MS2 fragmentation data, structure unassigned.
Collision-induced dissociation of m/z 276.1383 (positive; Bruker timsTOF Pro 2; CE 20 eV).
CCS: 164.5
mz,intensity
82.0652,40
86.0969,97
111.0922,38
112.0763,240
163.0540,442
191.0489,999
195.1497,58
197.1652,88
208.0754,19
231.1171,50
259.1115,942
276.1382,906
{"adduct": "[M+H]+", "neutral_losses": "H3N (ammonia) to 259.1115", "formula": "C11H21N3O3S", "smiles": "NS(=O)(=O)N1CCC(C(=O)NC2CCCC2)CC1"}
